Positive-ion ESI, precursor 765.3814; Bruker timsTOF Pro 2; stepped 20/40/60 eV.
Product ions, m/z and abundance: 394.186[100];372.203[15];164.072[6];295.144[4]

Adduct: [2M+Na]+
Formula: C19H25N5O3
Smiles: COc1cccc(CCC(=O)N2CCC(C3CC3)C2c2n[nH]c(=O)n2C)n1
